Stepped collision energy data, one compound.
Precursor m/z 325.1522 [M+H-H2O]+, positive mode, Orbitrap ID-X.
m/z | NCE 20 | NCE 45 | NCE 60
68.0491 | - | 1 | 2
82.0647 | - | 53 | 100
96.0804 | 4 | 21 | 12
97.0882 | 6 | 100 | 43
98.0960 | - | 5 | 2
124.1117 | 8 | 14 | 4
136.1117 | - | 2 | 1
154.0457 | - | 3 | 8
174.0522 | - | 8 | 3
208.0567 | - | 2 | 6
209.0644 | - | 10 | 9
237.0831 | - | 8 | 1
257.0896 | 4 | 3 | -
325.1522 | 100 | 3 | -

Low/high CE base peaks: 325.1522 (C17H20F3N2O+) / 82.0647 (C5H8N+).
Question: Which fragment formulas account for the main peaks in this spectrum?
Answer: 209.0644 C11H9F2NO+, 124.1117 C8H14N+, 97.0882 C6H11N+, 96.0804 C6H10N+, 82.0647 C5H8N+
Question: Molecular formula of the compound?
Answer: C17H21F3N2O2
Question: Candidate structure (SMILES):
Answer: CC1(O)CCCN(C2CCN(c3ccccc3C(F)(F)F)C2=O)C1
